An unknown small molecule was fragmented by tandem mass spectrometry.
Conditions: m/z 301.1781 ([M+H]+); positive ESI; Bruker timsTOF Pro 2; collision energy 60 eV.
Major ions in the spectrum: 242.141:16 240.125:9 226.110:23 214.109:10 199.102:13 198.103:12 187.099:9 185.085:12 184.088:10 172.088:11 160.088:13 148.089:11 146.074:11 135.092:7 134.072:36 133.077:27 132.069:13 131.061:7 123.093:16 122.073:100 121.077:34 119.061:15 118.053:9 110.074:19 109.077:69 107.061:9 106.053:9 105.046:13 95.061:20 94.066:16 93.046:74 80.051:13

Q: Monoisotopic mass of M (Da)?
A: 300.1699
Q: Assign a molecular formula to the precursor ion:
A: C15H21N6O+
Q: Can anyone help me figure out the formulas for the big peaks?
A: 134.072 C7H8N3+; 122.073 C6H8N3+; 121.077 C7H9N2+; 109.077 C6H9N2+; 93.046 C5H5N2+
Q: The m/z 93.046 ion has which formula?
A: C5H5N2+
Q: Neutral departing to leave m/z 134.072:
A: C8H13N3O
Q: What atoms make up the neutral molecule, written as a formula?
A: C15H20N6O
Q: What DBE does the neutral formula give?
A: 9
Q: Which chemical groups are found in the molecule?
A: amide, pyrrolidine, pyrazole, pyrimidine
Q: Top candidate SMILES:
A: Cc1cnc(N2CC(C(N)=O)C(c3cnn(C)c3C)C2)nc1
